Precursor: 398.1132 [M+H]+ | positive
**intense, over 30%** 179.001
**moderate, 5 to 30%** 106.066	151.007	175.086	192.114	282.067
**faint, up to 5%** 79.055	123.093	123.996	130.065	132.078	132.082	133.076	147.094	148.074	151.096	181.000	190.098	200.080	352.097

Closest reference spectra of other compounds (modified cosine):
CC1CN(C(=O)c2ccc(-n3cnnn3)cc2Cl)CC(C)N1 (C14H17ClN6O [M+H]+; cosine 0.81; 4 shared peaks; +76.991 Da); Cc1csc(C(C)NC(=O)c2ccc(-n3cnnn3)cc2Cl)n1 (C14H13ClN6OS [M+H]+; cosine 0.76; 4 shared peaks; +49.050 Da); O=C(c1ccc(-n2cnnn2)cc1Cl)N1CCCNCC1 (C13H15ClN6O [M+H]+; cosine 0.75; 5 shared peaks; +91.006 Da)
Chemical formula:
C18H16ClN7O2
Main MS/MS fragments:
192.114 C10H14N3O+; 175.086 C10H11N2O+; 123.996 C6H3ClN+; 106.066 C7H8N+
What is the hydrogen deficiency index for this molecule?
14
Which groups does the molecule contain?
amide, urea, benzene ring, aryl chloride
Putative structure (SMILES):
Cc1c(NC(=O)c2ccc(-n3cnnn3)cc2Cl)cccc1N1CCNC1=O
Instrument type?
Bruker timsTOF Pro 2
Which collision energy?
40 eV
CCS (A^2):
201.8
